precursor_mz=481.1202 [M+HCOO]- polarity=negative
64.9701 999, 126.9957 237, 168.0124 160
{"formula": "C21H25ClN2O4S", "smiles": "Clc1cc(S(=O)(=O)NCc2ccccc2)ccc1OCC(=O)N1CCCCCC1", "instrument": "Orbitrap ID-X", "collision_energy": "60% (normalized)"}
